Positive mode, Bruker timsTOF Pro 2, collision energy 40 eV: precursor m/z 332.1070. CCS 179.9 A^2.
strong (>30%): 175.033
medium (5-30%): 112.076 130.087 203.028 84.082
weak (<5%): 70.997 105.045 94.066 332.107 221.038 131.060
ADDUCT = [M+H]+
NEUTRAL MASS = 331.0991
PRECURSOR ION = C16H18N3O3S+
FORMULA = C16H17N3O3S
SMILES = O=C(O)C1CCN(C(=O)Cc2csc(-c3cccnc3)n2)CC1
